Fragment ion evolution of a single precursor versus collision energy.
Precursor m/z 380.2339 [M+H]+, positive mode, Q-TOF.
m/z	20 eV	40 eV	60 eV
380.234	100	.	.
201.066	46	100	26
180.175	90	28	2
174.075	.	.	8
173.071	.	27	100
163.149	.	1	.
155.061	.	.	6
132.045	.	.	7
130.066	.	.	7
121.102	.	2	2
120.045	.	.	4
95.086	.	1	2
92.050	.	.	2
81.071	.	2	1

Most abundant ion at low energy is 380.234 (C23H30N3O2+); at high energy it is 173.071 (C10H9N2O+).
Question: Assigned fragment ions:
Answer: 201.066 C11H9N2O2+, 180.175 C12H22N+, 173.071 C10H9N2O+
Question: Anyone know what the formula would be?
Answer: C23H29N3O2
Question: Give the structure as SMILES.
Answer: c1cccc2nc(CCC(=O)N3CCCC3CC3CC4CCC3C4)[nH]c(=O)c12
Question: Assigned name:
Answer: 2-{3-[2-({bicyclo[2.2.1]heptan-2-yl}methyl)pyrrolidin-1-yl]-3-oxopropyl}-3,4-dihydroquinazolin-4-one
